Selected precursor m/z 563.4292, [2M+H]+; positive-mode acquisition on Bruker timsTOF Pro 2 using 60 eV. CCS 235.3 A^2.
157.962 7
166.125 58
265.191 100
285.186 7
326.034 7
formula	C15H27N3O2
fragments	265.191 C15H25N2O2+
rdbe	4
groups	amide, primary amine, secondary amine, morpholine
smiles	NC1CC2CCCC(C1)C2NC(=O)C1NCCOC1C
